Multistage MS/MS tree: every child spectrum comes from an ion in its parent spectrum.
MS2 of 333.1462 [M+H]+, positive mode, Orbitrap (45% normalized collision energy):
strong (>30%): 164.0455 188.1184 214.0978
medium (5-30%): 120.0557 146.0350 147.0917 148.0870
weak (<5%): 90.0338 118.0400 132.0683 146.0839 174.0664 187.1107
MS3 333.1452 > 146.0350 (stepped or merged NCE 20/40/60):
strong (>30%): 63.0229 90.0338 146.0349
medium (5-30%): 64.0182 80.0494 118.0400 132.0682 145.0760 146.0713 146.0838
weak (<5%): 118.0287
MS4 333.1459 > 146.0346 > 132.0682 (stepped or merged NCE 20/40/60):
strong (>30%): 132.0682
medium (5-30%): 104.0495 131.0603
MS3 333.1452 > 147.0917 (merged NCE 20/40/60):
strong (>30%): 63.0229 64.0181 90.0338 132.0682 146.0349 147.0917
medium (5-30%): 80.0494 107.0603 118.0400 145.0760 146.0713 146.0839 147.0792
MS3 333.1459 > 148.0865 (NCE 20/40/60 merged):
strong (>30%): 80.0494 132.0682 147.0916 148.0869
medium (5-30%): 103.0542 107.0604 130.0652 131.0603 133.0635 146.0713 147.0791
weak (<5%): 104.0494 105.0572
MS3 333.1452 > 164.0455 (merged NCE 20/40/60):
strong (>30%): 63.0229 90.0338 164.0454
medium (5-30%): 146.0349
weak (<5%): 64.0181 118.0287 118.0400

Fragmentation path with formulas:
C18H17N6O+ -(C11H13N3)-> C7H4N3O+
FORMULA: C18H16N6O
SMILES: c1cc(NC(=O)c2[nH]nc3ncccc23)ccc1-n1nc(C)cc1C
